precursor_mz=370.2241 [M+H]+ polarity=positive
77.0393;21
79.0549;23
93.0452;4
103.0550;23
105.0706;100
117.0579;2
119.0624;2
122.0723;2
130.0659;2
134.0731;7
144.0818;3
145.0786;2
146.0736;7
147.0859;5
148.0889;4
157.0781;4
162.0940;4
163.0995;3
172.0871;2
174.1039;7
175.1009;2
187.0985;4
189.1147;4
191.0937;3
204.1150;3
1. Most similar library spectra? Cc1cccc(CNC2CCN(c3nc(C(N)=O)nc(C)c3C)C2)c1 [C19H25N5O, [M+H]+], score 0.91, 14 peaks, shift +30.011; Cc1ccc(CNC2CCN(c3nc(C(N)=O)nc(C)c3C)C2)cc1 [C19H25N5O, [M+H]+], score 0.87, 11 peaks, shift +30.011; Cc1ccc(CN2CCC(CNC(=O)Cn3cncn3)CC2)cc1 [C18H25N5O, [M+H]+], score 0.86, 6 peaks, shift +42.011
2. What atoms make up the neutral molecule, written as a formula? C20H27N5O2
3. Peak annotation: 174.1039 C10H12N3+; 148.0889 C8H10N3+; 146.0736 C8H8N3+; 134.0731 C7H8N3+; 105.0706 C8H9+; 103.0550 C8H7+; 79.0549 C6H7+; 77.0393 C6H5+
4. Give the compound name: 4-[(3R)-3-({[3-(methoxymethyl)phenyl]methyl}amino)pyrrolidin-1-yl]-5,6-dimethylpyrimidine-2-carboxamide
5. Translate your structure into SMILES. COCc1cccc(CNC2CCN(c3nc(C(N)=O)nc(C)c3C)C2)c1
6. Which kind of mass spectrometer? Bruker timsTOF Pro 2
7. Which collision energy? 60 eV
8. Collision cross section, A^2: 190.9
